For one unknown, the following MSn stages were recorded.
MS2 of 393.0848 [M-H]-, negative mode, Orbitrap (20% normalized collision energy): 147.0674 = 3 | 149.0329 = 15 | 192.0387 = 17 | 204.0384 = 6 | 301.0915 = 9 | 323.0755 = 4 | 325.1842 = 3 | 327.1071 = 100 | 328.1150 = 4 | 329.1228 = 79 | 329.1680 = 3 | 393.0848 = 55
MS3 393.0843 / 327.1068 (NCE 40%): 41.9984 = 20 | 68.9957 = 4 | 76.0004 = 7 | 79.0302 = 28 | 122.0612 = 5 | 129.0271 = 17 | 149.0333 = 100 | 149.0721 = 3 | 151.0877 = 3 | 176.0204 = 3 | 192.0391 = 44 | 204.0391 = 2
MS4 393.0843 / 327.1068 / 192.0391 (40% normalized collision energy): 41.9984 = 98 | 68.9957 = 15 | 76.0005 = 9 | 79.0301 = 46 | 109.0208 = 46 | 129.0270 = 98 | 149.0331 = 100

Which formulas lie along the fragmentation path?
C14H16F3N4O4S-, minus H2O2S gives C14H14F3N4O2-, minus C8H9NO gives C6H5F3N3O-
- Empirical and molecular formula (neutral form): C14H17F3N4O4S
- Which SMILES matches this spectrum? CNC(=O)C1CCS(=O)(=O)C12CN(C(=O)c1n[nH]c(C(F)(F)F)c1C)C2
